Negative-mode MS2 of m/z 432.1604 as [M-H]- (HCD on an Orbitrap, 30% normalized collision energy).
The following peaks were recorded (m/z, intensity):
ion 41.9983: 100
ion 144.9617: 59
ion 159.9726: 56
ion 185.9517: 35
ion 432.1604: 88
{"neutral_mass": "433.1688", "formula": "C23H29Cl2N3O", "fragments": "185.9517 C7H2Cl2NO-; 159.9726 C6H4Cl2N-; 144.9617 C6H3Cl2-; 41.9983 CNO-", "diagnostic_ions": "41.9983 = cyanate", "smiles": "CCCCN1CCC(N(Cc2ccccc2)C(=O)Nc2ccc(Cl)c(Cl)c2)CC1", "name": "NAcM-OPT"}
